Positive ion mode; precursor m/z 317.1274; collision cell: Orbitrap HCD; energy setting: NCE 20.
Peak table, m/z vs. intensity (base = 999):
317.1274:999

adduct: [M+H]+
formula: C15H17ClN6
